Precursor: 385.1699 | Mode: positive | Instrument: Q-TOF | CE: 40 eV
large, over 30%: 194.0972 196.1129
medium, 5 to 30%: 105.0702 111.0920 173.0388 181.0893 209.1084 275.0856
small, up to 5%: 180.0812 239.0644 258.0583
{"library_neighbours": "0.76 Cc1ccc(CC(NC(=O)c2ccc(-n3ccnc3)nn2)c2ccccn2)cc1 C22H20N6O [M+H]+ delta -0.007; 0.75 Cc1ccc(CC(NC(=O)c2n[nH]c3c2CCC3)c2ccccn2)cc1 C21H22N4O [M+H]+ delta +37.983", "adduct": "[M+H]+", "formula": "C20H24N4O2S", "fragments": "196.1129 C14H14N+; 194.0972 C14H12N+; 181.0893 C13H11N+", "smiles": "Cc1ccc(CC(NS(=O)(=O)c2c(C)nn(C)c2C)c2ccccn2)cc1"}
